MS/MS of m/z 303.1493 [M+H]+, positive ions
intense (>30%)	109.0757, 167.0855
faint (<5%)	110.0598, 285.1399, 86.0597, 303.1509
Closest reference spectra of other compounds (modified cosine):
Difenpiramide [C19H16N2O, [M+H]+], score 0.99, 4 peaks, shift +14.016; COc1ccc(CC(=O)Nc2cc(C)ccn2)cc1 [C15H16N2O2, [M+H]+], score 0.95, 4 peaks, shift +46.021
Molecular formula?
C20H18N2O
Which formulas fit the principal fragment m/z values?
167.0855 C13H11+; 109.0757 C6H9N2+
Calc. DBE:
13
Structure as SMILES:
Cc1ccc(NC(=O)Cc2ccc(-c3ccccc3)cc2)nc1
Instrument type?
Orbitrap ID-X
CE:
NCE 45%
